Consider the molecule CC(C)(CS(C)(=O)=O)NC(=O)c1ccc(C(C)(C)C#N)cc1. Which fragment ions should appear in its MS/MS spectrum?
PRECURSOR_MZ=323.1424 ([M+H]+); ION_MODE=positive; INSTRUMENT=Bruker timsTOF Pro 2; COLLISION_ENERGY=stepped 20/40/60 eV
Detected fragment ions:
ProductMz  Intensity  Ion
91.0549  7
115.0547  10  C9H7+
117.0689  7  C9H9+
143.0734  7  C10H9N+
144.0811  8  C10H10N+
157.0527  7  C10H7NO+
172.0764  100  C11H10NO+
189.1027  16  C11H13N2O+
Ion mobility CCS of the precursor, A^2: 184.0
